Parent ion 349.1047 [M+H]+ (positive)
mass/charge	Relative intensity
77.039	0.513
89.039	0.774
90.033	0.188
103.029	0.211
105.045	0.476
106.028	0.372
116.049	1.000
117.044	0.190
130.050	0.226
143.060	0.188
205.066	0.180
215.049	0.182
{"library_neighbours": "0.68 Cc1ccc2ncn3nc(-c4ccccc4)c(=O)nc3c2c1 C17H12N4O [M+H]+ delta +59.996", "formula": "C17H12N6O3", "precursor_ion": "C17H13N6O3+", "fragments": "103.029 C6H3N2+; 77.039 C6H5+", "smiles": "O=C(O)c1cc(C(=O)Nc2ccc3[nH]nnc3c2)n(-c2ccccc2)n1", "instrument": "Bruker timsTOF Pro 2", "collision_energy": "60 eV", "ccs": "192.3"}
